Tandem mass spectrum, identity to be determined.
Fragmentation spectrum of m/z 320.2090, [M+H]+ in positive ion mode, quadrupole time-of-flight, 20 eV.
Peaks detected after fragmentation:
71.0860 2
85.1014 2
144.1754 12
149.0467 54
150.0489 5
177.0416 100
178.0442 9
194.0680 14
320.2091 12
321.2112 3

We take [M+H]+, so the intact neutral weighs 320.2090 - 1.0073 = 319.2017 Da.
Taking C16H25N5O2 from the 12 candidates at 10 ppm (+2.8 ppm error, RDBE 7).
Sub-formulas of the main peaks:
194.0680 C7H8N5O2+, loss of C9H18
177.0416 C7H5N4O2+, loss of C9H21N
149.0467 C6H5N4O+, loss of C10H21NO
144.1754 C9H22N+, loss of C7H4N4O2
Formula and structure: C16H25N5O2; CC(C)CC(CC(C)C)NC(=O)Cn1ncn2nccc2c1=O
